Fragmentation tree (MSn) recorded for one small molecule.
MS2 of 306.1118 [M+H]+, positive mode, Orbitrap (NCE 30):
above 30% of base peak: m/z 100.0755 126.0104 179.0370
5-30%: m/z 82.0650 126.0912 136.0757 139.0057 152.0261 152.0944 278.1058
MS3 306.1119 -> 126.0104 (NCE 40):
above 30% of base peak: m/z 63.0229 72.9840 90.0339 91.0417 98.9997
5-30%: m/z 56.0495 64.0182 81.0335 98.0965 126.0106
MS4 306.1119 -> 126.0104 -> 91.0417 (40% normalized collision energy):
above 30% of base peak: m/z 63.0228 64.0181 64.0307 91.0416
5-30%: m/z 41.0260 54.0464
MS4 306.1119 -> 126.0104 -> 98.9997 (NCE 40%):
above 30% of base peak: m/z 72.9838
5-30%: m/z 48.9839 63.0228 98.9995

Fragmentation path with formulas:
C14H17ClN5O+ -(C8H12N4O)-> C6H5ClN+ -(Cl)-> C6H5N+
C14H17ClN5O+ -(C8H12N4O)-> C6H5ClN+ -(CHN)-> C5H4Cl+
{"formula": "C14H16ClN5O", "smiles": "O=C1CCCCN1Cc1cn(Cc2cncc(Cl)c2)nn1"}
